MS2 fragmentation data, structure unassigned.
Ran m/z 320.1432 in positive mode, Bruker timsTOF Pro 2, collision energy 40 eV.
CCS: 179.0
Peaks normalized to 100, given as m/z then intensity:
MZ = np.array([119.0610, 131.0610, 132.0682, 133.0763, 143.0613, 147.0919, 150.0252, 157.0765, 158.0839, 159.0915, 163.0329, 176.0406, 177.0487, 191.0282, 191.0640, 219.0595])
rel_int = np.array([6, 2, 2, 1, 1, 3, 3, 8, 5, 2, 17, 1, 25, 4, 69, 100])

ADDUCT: [M+H]+
NEUTRAL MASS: 319.1354
PRECURSOR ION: C16H22N3O2S+
FRAGMENTS: 219.0595 C11H11N2OS+, 191.0640 C10H11N2S+, 191.0282 C9H7N2OS+, 177.0487 C9H9N2S+, 163.0329 C8H7N2S+, 150.0252 C7H6N2S+, 147.0919 C9H11N2+, 119.0610 C7H7N2+
FORMULA: C16H21N3O2S
RDBE: 8
GROUPS: amide, thioether, benzene ring, imidazole
SMILES: CCn1c(SCC(=O)NCC2CCCO2)nc2ccccc21
